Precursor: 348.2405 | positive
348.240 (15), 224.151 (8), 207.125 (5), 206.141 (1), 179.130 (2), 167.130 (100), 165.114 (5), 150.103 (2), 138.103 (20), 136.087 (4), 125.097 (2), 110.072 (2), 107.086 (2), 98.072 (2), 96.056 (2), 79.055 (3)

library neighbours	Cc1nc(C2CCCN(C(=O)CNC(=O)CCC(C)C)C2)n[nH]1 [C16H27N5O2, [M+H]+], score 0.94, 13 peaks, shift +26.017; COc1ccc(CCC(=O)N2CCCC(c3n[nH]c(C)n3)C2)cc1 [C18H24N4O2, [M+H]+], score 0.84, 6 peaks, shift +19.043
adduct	[M+H]+
formula	C18H29N5O2
smiles	Cc1nc(C2CCCN(C(=O)CNC(=O)CCC3CCCC3)C2)n[nH]1
instrument	Bruker timsTOF Pro 2
collision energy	stepped 20/40/60 eV
ccs	187.0
